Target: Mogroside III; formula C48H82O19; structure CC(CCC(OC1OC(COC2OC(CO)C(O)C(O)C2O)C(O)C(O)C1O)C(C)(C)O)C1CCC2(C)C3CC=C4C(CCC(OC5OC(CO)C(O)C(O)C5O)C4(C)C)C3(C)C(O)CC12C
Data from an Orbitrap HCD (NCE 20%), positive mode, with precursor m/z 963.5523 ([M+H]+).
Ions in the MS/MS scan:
[423.363|1.00; 441.373|0.75; 145.050|0.45; 163.060|0.35; 325.113|0.29; 405.352|0.25; 459.384|0.24; 85.028|0.19; 127.039|0.13; 603.427|0.09; 127.112|0.08; 187.148|0.08; 191.179|0.06; 207.174|0.06; 189.164|0.06; 203.179|0.06]
